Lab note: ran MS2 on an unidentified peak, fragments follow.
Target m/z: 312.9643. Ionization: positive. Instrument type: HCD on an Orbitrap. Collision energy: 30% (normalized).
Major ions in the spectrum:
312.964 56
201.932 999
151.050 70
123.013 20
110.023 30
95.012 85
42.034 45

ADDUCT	[M+H]+
FORMULA	C11H9BrN2O2S
SMILES	CC(=NNC(=O)c1ccco1)c1ccc(Br)s1
